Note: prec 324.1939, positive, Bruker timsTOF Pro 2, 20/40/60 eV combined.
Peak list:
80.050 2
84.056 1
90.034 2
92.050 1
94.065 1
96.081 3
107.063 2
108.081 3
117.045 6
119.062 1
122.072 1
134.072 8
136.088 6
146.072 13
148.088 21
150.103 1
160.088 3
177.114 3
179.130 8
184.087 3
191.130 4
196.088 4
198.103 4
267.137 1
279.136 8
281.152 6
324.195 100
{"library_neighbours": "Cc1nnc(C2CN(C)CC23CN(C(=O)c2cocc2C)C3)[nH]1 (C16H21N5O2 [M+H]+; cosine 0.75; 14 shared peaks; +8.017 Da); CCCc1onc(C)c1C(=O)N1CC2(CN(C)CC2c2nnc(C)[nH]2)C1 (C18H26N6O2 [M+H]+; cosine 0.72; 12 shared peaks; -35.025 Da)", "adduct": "[M+H]+", "neutral_mass": "323.1858", "formula": "C17H21N7", "smiles": "Cc1nc(C2CN(C)CC23CN(c2ccc(C#N)c(C)n2)C3)n[nH]1"}
